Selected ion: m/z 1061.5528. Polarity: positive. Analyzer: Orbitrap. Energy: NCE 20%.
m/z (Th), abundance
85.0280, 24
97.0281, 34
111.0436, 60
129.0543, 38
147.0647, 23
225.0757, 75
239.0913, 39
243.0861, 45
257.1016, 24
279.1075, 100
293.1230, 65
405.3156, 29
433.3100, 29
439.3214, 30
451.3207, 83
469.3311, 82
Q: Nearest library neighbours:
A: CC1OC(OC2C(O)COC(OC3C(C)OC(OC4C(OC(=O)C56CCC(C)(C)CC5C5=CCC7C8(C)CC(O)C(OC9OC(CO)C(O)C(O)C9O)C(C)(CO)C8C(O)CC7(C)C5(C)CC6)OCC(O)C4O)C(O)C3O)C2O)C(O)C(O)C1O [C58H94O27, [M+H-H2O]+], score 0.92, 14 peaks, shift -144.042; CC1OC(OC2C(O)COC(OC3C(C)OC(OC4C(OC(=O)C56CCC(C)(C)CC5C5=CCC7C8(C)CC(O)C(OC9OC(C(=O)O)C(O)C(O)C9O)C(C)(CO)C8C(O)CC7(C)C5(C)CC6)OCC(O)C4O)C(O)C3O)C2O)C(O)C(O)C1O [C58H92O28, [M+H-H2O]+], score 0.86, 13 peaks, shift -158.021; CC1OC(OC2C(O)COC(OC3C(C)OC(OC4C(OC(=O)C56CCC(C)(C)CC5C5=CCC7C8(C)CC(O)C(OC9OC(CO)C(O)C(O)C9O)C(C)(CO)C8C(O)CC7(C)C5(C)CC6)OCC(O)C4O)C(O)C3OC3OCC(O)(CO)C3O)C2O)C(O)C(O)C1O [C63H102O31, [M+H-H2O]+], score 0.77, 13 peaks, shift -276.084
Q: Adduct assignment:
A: [M+H]+
Q: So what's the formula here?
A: C52H84O22
Q: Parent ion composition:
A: C52H85O22+
Q: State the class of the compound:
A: Prenol lipids / Triterpenoids
Q: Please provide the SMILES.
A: CC1OC(OC2C(O)COC(OC3C(C)OC(OC4C(OC(=O)C56CCC(C)(C)CC5C5=CCC7C8(C)CC(O)C(O)C(C)(CO)C8C(O)CC7(C)C5(C)CC6)OCC(O)C4O)C(O)C3O)C2O)C(O)C(O)C1O
